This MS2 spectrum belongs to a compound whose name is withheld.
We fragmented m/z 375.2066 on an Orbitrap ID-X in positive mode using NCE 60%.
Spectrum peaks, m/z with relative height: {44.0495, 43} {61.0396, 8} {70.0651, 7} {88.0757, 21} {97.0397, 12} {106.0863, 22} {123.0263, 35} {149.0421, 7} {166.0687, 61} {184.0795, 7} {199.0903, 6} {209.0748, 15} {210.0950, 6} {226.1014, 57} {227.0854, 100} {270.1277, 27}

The [M+H]+ assignment implies a neutral mass of 375.2066 - 1.0073 = 374.1993 Da.
We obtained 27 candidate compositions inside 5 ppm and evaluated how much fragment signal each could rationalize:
C16H30N4O4S +1.5 ppm, 100%
C15H32ClFN2O5 +2.5 ppm, 66%
C14H32FN2O6P +3.0 ppm, 71%
m/z 166.0687 fits C9H12NS+ from C16H30N4O4S but has no sub-formula in C14H32FN2O6P.
Fragment-based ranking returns C16H30N4O4S; error = +1.5 ppm, RDBE = 4.
Identify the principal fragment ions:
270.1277 C12H20N3O2S+, loss of C4H11NO2
227.0854 C10H15N2O2S+, loss of C6H16N2O2
226.1014 C10H16N3OS+, loss of C6H15NO3
166.0687 C9H12NS+, loss of C7H19N3O4
123.0263 C7H7S+, loss of C9H24N4O4
106.0863 C4H12NO2+, loss of C12H19N3O2S
44.0495 C2H6N+, loss of C14H25N3O4S
Substructures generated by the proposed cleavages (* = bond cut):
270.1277 *CCNC(=O)CCCCC1SCC2NC(=O)NC21
227.0854 *C(=O)CCCCC1SCC2NC(=O)NC21
106.0863 *OCCOCCN
Structure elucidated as NCCOCCOCCNC(=O)CCCCC1SCC2NC(=O)NC21; its formula is C16H30N4O4S.
